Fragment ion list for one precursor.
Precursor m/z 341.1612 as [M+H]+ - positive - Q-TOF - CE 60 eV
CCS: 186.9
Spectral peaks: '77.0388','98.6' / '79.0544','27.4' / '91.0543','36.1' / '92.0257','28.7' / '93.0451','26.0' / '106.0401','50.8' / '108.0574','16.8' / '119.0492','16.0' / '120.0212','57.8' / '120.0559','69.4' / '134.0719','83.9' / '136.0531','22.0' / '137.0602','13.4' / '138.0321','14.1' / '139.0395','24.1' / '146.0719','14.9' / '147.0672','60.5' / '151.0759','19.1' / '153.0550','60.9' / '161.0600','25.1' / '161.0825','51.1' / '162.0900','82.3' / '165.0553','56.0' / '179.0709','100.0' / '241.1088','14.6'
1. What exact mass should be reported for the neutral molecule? 340.1535
2. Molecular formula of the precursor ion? C18H21N4O3+
3. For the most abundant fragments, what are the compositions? 179.0709 C10H11O3+, 165.0553 C9H9O3+, 161.0825 C8H9N4+, 153.0550 C8H9O3+, 147.0672 C7H7N4+, 134.0719 C7H8N3+, 91.0543 C7H7+, 77.0388 C6H5+
4. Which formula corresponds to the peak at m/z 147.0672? C7H7N4+
5. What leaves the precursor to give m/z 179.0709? C8H10N4
6. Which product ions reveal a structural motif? 91.0543 = benzyl/tropylium, 77.0388 = phenyl
7. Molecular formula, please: C18H20N4O3
8. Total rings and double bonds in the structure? 11
9. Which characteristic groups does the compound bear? methoxy; aniline nitrogen; benzene ring; pyridine; pyrazole
10. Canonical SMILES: COc1cc(CNc2cnc3c(c2)c(C)nn3C)cc2c1OCCO2
